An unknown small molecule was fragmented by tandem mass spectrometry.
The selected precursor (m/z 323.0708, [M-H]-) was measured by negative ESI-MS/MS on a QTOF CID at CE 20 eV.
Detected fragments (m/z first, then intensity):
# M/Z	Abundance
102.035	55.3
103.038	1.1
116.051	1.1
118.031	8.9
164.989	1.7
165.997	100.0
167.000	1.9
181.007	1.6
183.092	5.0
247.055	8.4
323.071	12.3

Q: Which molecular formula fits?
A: C14H16N2O5S
Q: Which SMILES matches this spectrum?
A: O=C(O)C1(COC)CCCN1S(=O)(=O)c1ccccc1C#N
